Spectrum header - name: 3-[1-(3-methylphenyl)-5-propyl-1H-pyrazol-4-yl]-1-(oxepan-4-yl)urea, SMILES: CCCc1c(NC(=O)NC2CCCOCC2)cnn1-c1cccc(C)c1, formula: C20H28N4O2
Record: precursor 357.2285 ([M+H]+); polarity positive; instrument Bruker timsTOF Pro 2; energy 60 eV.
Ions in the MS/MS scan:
91.055 43 C7H7+
145.078 43
172.090 51
184.091 57
200.083 71 C11H10N3O+
213.091 100
CCS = 198.0
